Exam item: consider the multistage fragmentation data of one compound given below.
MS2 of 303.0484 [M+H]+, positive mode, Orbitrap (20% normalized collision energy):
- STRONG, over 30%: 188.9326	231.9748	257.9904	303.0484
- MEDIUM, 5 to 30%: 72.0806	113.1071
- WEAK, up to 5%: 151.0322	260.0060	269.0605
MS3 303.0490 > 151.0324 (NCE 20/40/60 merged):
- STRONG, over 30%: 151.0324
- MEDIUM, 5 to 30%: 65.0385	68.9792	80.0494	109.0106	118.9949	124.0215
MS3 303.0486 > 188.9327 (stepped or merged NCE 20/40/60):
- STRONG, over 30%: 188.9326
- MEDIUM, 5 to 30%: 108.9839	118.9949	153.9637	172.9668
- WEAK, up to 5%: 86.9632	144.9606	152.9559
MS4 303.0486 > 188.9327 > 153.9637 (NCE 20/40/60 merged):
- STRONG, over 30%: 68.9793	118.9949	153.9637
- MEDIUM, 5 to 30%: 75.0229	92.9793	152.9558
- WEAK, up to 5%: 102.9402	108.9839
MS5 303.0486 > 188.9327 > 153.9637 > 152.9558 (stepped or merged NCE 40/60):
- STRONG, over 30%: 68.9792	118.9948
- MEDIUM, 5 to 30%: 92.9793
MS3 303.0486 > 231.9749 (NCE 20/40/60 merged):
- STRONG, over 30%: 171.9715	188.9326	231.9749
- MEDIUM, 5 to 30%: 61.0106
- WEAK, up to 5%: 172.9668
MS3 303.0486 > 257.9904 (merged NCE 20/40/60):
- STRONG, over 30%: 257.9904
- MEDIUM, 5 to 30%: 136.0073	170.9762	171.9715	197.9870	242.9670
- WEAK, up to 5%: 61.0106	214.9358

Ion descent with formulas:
C13H17Cl2N2S+ -(C6H14N2)-> C7H3Cl2S+ -(Cl)-> C7H3ClS+ -(H)-> C7H2ClS+
C13H17Cl2N2S+ -(C4H9N)-> C9H8Cl2NS+
C13H17Cl2N2S+ -(C2H7N)-> C11H10Cl2NS+
1. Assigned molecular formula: C13H16Cl2N2S
2. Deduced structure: CCN1CCN(C(=S)c2ccc(Cl)c(Cl)c2)CC1
